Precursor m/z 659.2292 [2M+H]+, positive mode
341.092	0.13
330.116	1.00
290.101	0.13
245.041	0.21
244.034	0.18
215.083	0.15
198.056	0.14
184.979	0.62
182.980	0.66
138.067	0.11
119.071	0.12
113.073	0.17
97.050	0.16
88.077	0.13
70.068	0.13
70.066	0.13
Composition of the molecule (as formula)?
C13H14F3N5O2
State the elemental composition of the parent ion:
C26H29F6N10O4+
Fragmentation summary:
138.067 C6H8N3O+, 70.066 C4H8N+
Substructure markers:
70.066 = pyrrolinium (proline/pyrrolidine immonium)
What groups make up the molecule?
amide; primary amine; pyrrolidine; pyrazole; trifluoromethyl
Q: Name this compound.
(3R)-1-(5-{[3-(trifluoromethyl)-1H-pyrazol-1-yl]methyl}-1,2-oxazole-3-carbonyl)pyrrolidin-3-amine
Structure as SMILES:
NC1CCN(C(=O)c2cc(Cn3ccc(C(F)(F)F)n3)on2)C1
Which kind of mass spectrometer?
Bruker timsTOF Pro 2
Collision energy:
60 eV
Collision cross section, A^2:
227.1
